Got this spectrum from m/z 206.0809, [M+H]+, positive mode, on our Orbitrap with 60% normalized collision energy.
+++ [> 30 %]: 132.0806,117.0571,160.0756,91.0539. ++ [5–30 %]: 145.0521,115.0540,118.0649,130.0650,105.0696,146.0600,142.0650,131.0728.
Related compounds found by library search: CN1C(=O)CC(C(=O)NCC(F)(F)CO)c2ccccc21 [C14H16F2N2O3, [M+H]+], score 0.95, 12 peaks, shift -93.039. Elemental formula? C11H11NO3. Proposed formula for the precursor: C11H12NO3+. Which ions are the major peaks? 160.0756 C10H10NO+, 132.0806 C9H10N+, 117.0571 C8H7N+. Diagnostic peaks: 91.0539 = benzyl/tropylium. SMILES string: CN1C(=O)CC(C(=O)O)c2ccccc21.
